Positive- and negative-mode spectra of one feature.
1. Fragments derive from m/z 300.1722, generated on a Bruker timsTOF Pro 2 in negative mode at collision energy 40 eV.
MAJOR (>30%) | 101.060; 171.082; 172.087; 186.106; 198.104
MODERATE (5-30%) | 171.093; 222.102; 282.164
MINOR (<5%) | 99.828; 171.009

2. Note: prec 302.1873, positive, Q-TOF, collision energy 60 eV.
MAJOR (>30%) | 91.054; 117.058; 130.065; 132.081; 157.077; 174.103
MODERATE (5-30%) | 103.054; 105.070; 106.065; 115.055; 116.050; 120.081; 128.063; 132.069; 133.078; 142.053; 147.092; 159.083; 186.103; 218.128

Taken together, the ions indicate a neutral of 301.1795 from 300.1722 as [M-H]-, 301.1800 from 302.1873 as [M+H]+.
Question: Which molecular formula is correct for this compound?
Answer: C17H23N3O2
Question: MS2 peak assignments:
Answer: from the [M-H]- precursor, 282.164 C17H20N3O-, 222.102 C14H12N3-, 198.104 C12H12N3-, 172.087 C10H10N3-, 171.093 C11H11N2-
Question: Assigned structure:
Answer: Cc1ccccc1-c1cc(NC(=O)CC(C)C)n(CCO)n1
